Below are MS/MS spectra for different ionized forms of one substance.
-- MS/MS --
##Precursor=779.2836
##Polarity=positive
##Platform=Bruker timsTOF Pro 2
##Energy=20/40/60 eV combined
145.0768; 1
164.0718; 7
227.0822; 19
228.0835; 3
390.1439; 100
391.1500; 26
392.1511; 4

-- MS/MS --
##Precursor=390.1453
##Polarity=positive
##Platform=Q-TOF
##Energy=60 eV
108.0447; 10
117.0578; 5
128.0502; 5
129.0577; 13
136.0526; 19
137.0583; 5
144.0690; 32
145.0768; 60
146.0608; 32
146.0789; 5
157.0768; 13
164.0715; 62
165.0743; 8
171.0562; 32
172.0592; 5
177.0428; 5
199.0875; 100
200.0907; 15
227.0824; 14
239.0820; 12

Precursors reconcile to 389.1382 from 779.2836 as [2M+H]+, 389.1380 from 390.1453 as [M+H]+.
Molecular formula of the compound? C22H19N3O4
Assign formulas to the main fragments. from the [M+H]+ precursor, 199.0875 C12H11N2O+; 164.0715 C9H10NO2+; 146.0608 C9H8NO+; 145.0768 C9H9N2+; 144.0690 C9H8N2+
SMILES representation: c1ccc2ncccc2c1NC(=O)C1CC(=O)N(c2ccc3c(c2)OCCO3)C1
